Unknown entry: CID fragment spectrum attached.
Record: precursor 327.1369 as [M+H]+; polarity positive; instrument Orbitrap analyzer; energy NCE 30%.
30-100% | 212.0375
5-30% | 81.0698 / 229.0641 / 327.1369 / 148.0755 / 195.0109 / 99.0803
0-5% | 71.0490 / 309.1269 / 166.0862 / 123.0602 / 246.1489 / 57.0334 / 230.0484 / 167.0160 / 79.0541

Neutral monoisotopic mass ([M+H]+): 327.1369 - 1.0073 = 326.1296 Da
The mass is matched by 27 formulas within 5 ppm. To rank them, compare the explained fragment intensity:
C15H22N2O4S -1.2 ppm, 99%
C13H16F2N6O2 -2.0 ppm, 99%
C16H15FN6O +1.5 ppm, 96%
C13H24F2N2OS2 -0.6 ppm, 91%
NOTE: C15H22N2O4S and C13H16F2N6O2 tie on coverage -> reporting C15H22N2O4S (-1.2 ppm, RDBE 6)
The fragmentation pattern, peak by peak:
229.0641 C9H13N2O3S+, loss of C6H10O
212.0375 C9H10NO3S+, loss of C6H13NO
195.0109 C9H7O3S+, loss of C6H16N2O
148.0755 C9H10NO+, loss of C6H13NO3S
99.0803 C6H11O+, loss of C9H12N2O3S
81.0698 C6H9+, loss of C9H14N2O4S
71.0490 C4H7O+, loss of C11H16N2O3S
Final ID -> C1CC(NC(=O)c2cc(C)c(C)c(S(N)(=O)=O)c2)CCCO1 | C15H22N2O4S
